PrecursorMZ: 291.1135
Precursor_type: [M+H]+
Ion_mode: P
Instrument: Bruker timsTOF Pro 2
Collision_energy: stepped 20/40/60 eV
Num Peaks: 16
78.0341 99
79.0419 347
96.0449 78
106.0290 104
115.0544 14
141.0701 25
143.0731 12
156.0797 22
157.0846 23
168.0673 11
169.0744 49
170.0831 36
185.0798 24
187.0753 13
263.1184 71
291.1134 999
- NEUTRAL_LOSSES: CO (carbon monoxide) to 263.1184
- Formula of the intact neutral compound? C18H14N2O2
- Index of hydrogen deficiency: 13
- Functional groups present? amide, benzene ring, pyridine
- SMILES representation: O=C(Nc1cccc(Oc2ccccc2)c1)c1ccncc1
